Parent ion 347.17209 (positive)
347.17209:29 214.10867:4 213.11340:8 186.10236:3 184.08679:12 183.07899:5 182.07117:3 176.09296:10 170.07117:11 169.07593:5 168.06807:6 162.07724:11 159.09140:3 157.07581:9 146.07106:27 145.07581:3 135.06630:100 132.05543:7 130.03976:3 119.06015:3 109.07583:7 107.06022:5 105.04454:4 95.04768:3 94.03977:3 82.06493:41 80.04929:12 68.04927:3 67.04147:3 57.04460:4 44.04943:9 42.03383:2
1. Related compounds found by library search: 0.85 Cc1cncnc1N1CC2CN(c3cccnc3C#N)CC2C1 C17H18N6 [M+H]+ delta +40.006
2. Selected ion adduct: [M+H]+
3. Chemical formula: C18H18N8
4. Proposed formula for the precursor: C18H19N8+
5. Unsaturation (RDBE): 14
6. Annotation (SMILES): Cc1nnc2ccc(N3CC4CN(c5cccnc5C#N)CC4C3)nn12
7. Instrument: Orbitrap ID-X
8. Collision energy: 60% (normalized)
